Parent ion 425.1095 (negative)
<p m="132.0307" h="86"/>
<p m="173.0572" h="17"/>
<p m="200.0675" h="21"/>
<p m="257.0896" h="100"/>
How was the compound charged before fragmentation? [M+Cl]-. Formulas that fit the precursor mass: C15H18N8O5 (+0.2 ppm), C13H20F2N8O2S (+0.8 ppm), C17H27ClF4OS (-1.6 ppm); 70 CHNOPSFCl formulas within 5 ppm. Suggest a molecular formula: C15H18N8O5. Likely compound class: Nucleosides, nucleotides, and analogues > Purine nucleosides. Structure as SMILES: CNC(=O)c1cnn(-c2nc(N)c3ncn(C4OC(CO)C(O)C4O)c3n2)c1. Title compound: Regadenoson. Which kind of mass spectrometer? Orbitrap ID-X. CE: NCE 60.
